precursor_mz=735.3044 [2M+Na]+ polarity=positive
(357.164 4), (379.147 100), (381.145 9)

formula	C17H25FN2O3S
groups	amide, sulfonamide, benzene ring, piperidine, aryl fluoride
smiles	CC(C)S(=O)(=O)NCC1CCCN(C(=O)Cc2cccc(F)c2)C1
instrument	Bruker timsTOF Pro 2
collision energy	stepped 20/40/60 eV
ccs	252.7
